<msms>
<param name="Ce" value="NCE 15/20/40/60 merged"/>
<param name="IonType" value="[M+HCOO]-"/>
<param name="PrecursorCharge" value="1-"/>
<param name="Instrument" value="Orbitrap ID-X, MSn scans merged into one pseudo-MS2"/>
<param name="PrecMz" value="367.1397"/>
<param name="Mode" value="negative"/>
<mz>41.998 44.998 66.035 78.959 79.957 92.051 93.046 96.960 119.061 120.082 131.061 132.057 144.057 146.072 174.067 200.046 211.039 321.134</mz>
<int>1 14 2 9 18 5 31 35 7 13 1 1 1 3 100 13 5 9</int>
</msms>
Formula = C18H18N4O2
Precursor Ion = C19H19N4O4-
Fragments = 321.134 C18H17N4O2-; 200.046 C10H6N3O2-; 174.067 C9H8N3O-; 120.082 C8H10N-; 119.061 C7H7N2-
Rdbe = 12
Smiles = Cc1cccc(NC(=O)Nc2c(C)nc3ccccn3c2=O)c1C
